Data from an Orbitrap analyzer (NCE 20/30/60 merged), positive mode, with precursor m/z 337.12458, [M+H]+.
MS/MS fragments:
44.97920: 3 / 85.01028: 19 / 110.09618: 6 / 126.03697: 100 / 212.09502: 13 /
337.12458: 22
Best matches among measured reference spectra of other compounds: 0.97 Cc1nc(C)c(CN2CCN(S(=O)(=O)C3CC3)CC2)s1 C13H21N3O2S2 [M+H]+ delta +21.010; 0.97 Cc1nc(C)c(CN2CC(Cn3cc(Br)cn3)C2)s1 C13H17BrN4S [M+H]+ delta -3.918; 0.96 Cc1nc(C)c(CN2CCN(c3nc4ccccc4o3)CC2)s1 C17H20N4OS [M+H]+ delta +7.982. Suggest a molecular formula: C16H21ClN4S. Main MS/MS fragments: 212.09502 C10H15ClN3+, 126.03697 C6H8NS+, 110.09618 C7H12N+. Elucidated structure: Cc1nc(C)c(CN2C3CCC2CC(n2cc(Cl)cn2)C3)s1.
